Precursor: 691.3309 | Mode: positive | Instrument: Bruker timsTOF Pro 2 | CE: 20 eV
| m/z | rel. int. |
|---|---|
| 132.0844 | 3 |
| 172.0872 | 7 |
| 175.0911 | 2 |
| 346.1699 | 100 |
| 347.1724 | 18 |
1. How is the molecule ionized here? [2M+H]+
2. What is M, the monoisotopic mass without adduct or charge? 345.1623
3. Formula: C17H23N5OS
4. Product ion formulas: 346.1699 C17H24N5OS+; 172.0872 C10H10N3+
5. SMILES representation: CSC1(CNC(=O)NC(C)c2ccc(-n3ccnn3)cc2)CCC1
